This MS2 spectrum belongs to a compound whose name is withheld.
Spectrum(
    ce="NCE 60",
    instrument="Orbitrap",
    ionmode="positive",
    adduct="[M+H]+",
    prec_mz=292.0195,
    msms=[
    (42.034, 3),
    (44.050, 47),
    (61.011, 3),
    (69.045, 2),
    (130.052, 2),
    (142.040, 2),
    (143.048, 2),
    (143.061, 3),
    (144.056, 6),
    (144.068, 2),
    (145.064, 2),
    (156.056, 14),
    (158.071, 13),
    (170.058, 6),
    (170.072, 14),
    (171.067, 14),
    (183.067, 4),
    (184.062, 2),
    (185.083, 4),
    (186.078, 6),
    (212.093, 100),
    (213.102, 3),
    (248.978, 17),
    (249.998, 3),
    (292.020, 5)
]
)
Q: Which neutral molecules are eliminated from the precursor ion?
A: BrH (hydrogen bromide) to 212.093
Q: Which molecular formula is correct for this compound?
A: C11H10BrN5
Q: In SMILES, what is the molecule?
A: Brc1c(NC2=NCCN2)ccc2nccnc12
Q: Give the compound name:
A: brimonidine
